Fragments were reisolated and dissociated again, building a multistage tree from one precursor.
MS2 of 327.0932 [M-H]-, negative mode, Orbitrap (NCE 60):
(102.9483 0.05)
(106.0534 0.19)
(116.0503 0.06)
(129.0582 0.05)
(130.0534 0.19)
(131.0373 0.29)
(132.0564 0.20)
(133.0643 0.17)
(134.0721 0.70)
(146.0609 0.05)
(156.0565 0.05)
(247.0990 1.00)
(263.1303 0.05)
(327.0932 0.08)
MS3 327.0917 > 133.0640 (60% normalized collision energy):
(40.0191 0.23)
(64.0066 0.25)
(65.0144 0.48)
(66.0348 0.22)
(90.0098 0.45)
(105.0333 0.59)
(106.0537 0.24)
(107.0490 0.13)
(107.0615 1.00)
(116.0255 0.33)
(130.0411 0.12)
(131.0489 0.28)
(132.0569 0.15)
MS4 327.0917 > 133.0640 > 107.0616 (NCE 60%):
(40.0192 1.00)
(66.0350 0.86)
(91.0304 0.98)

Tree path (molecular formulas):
C16H15N4O2S- -(C9H8NO2S)-> C7H7N3- -(CN)-> C6H7N2-
Give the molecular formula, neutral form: C16H16N4O2S
Deduced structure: C1CC1c1ncc(NS(=O)(=O)c2cccc3ccn(C)c23)cn1
Identify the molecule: N-(2-cyclopropylpyrimidin-5-yl)-1-methyl-1H-indole-7-sulfonamide
